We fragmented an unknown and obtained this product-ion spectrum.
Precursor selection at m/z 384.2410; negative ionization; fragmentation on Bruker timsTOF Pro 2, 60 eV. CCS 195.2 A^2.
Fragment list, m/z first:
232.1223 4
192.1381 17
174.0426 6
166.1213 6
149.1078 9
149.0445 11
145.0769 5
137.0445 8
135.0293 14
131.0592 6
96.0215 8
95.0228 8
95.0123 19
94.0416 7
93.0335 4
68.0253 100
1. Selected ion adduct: [M-H]-
2. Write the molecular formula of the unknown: C21H31N5O2
3. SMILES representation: O=C(NC1(C2CCN(C(=O)C3(C4CCCCC4)CC3)CC2)CC1)c1c[nH]nn1
